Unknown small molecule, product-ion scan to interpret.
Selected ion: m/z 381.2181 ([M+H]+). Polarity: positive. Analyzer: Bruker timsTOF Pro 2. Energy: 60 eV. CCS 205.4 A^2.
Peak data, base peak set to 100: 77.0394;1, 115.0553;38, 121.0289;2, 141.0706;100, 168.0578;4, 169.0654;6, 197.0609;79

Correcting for [M+H]+, the parent compound comes out at 381.2181 - 1.0073 = 380.2108 Da.
Within 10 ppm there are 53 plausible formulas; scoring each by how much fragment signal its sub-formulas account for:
C16H28N8OS +0.4 ppm, 99%
C23H28N2O3 +2.2 ppm, 100%
C18H29ClN6O +4.4 ppm, 97%
On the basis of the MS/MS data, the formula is C23H28N2O3 (+2.2 ppm; 11 rings and double bonds).
Assigned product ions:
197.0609 C13H9O2+, loss of C10H20N2O
169.0654 C12H9O+, loss of C11H20N2O2
168.0578 C12H8O+, loss of C11H21N2O2
141.0706 C11H9+, loss of C12H20N2O3
The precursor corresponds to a C23H28N2O3 species with structure O=C(c1ccc(Oc2ccccc2)cc1)N1CCN(CC2CCOCC2)CC1.
